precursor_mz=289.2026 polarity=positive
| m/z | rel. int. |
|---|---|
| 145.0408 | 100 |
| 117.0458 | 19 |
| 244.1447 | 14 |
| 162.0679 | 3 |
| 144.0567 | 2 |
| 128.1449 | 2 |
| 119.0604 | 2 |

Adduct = [M+H]+
Neutral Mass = 288.1950
Formula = C16H24N4O
Neutral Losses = C2H7N (dimethylamine or ethylamine) to 244.1447
Rdbe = 7
Groups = amide; tertiary amine; pyridine; imidazole
Smiles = CC(C)CC(CN(C)C)NC(=O)c1ccc2nccn2c1
Name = N-[1-(dimethylamino)-4-methylpentan-2-yl]imidazo[1,2-a]pyridine-6-carboxamide
Instrument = Bruker timsTOF Pro 2
Collision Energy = 40 eV
Ccs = 176.5
